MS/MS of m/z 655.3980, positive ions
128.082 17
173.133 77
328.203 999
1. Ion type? [2M+H]+
2. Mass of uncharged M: 327.1947
3. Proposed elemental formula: C19H25N3O2
4. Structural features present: amide; benzene ring
5. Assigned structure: CCc1nnc(CNC(=O)C2(c3ccccc3C)CCCCC2)o1
6. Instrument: Bruker timsTOF Pro 2
7. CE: 20 eV
8. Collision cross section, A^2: 251.3
